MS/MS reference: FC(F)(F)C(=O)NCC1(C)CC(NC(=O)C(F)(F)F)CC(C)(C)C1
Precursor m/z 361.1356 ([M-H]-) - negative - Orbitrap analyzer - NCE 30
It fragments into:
291.1313:100 68.9950:87 41.9979:42 361.1346:11
